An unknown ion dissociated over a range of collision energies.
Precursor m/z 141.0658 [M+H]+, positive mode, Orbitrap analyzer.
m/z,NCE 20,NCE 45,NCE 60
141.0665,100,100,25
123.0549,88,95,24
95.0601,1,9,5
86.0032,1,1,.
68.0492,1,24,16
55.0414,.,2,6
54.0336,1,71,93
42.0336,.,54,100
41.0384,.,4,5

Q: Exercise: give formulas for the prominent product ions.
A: 123.0549 C6H7N2O+
Q: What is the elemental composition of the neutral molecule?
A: C6H8N2O2
Q: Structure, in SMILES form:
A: n1(C)cc(C)c(C(=O)O)n1
Q: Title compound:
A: 1,4-Dimethyl-1H-pyrazole-3-carboxylic acid
